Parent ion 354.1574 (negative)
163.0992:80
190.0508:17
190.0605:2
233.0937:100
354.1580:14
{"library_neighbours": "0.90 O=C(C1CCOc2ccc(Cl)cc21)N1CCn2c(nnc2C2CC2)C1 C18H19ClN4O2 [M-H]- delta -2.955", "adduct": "[M-H]-", "neutral_mass": "355.1644", "formula": "C18H21N5O3", "fragments": "233.0937 C12H13N2O3-; 190.0508 C10H8NO3-; 163.0992 C8H11N4-", "smiles": "COc1cccc(C(=O)NCC(=O)N2CCn3c(nnc3C3CC3)C2)c1", "instrument": "Bruker timsTOF Pro 2", "collision_energy": "20 eV", "ccs": "186.2"}
